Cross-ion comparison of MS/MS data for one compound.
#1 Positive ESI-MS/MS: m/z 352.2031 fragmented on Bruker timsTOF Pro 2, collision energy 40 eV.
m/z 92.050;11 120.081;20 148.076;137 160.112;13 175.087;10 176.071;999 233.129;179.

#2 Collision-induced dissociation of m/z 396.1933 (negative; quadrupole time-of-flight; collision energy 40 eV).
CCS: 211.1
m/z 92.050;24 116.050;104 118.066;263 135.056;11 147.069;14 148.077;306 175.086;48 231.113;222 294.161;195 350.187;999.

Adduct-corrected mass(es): 351.1958 from 352.2031 as [M+H]+; 351.1951 from 396.1933 as [M+HCOO]-.
FORMULA: C21H25N3O2
FRAGMENTS: from the [M+H]+ precursor, 233.129 C13H17N2O2+, 176.071 C10H10NO2+, 148.076 C9H10NO+
SMILES: CCC(=O)Nc1cccc(C(=O)NCC(C)N2CCc3ccccc32)c1
